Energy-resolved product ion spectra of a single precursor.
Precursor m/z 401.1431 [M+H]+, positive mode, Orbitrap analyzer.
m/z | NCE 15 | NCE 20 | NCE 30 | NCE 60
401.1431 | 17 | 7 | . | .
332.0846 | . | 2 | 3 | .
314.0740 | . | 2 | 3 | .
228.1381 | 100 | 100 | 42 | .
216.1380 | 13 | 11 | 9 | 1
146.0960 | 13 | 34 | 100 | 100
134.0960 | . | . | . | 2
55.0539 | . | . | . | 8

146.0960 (C10H12N+) becomes the base peak at high energy, while 228.1381 (C15H18NO+) holds that role at low energy.
1. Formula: C22H22ClFN2O2
2. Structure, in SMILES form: O=C(NCc1ccc2c(c1)CCCN2C(=O)C1CCC1)c1cc(F)ccc1Cl
3. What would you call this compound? 2-CHLORO-N-[(1-CYCLOBUTANECARBONYL-1,2,3,4-TETRAHYDROQUINOLIN-6-YL)METHYL]-5-FLUOROBENZAMIDE
